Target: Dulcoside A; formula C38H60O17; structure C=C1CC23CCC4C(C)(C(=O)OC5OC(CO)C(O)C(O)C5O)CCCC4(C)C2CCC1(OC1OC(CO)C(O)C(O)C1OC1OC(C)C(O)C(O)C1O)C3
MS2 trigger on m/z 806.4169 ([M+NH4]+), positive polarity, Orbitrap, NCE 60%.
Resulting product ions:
57.033 = 20, 71.049 = 65, 83.049 = 27, 85.028 = 100
